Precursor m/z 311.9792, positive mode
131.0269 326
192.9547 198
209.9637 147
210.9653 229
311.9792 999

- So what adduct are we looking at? [M+H]+
- Assigned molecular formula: C11H10BrN3OS
- Which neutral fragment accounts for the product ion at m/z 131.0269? C7H4BrN
- What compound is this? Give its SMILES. CC1SC(NN=Cc2cccc(Br)c2)=NC1=O
- Instrument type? Orbitrap ID-X
- Collision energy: NCE 20
